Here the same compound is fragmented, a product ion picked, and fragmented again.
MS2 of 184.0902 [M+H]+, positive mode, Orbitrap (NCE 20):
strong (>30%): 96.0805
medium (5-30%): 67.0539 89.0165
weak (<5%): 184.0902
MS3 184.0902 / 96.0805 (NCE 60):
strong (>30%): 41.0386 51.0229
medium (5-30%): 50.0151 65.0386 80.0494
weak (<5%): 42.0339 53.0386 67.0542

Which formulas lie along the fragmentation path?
C8H14N3S+, minus C2H4N2S gives C6H10N+
Q: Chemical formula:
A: C8H13N3S
Q: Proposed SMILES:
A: C#CC(C)(C)N1CNC(=S)NC1
